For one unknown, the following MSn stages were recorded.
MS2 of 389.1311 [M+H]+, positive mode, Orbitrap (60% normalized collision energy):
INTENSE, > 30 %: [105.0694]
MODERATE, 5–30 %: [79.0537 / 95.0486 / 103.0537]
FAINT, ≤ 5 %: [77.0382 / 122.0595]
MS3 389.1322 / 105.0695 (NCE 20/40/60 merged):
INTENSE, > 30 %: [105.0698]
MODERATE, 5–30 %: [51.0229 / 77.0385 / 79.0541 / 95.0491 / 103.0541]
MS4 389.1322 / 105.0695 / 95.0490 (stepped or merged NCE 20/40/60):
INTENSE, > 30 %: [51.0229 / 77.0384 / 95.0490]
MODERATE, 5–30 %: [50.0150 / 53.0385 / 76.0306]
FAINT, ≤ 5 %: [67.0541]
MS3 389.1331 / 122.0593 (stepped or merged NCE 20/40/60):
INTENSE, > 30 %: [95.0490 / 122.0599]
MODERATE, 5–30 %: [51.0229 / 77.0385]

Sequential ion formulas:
C23H21N2O2S+, minus C15H12N2O2S gives C8H9+
- Neutral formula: C23H20N2O2S
- Best-matching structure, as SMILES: Oc1ccc(-c2csc(=Nc3ccccc3)n2CCc2ccccc2)c(O)c1
